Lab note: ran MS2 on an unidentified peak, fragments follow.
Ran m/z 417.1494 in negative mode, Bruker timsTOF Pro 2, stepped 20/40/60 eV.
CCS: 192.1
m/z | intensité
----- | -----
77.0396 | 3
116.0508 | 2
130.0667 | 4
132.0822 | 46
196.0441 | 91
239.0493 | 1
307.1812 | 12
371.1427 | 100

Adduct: [M+HCOO]-
Formula: C20H24N2O3S
Smiles: C1c2ccccc2S(=O)(=O)CCN1C(=O)NC(C)Cc1ccccc1C
